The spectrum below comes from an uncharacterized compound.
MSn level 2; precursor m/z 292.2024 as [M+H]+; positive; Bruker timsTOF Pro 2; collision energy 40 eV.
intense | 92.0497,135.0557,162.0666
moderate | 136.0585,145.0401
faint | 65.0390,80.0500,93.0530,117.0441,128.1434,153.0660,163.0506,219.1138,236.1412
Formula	C16H25N3O2
Smiles	c1(C(N)=O)cnc(C(=O)N(CCCC)CCCC)cc1C
